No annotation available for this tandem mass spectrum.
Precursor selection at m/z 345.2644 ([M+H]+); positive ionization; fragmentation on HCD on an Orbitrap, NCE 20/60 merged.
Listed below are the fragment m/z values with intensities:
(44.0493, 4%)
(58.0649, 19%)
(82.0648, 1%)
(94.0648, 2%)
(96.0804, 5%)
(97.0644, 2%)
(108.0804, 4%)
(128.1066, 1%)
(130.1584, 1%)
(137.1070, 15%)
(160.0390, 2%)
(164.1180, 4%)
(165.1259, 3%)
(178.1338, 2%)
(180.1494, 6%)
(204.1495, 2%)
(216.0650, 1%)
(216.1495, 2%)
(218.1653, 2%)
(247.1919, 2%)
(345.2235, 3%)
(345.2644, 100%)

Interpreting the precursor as [M+H]+ gives M = 345.2644 - 1.0073, i.e. 344.2571 Da.
5 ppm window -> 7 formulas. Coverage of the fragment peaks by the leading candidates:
C20H32N4O -1.4 ppm, 96%
C13H29FN10 +3.1 ppm, 85%
C17H33FN4O2 -4.7 ppm, 81%
Second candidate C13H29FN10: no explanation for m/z 97.0644. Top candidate C20H32N4O: C6H9O+.
C20H32N4O accounts for the largest share of fragment intensity and is selected (-1.4 ppm, RDBE 7).
The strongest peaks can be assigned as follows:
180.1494 C10H18N3+, loss of C10H15NO
164.1180 C9H14N3+, loss of C11H19NO
137.1070 C8H13N2+, loss of C12H20N2O
108.0804 C7H10N+, loss of C13H23N3O
96.0804 C6H10N+, loss of C14H23N3O
58.0649 C3H8N+, loss of C17H25N3O
44.0493 C2H6N+, loss of C18H27N3O
Substructure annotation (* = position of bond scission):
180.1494 *CN(C*)c1ccc(C(C)(C)C)nn1
137.1070 *c1ccc(C(C)(C)C)nn1
The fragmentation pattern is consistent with CC(C)(C)c1ccc(N2CC3CN(CC4CCCOC4)CC3C2)nn1, formula C20H32N4O.
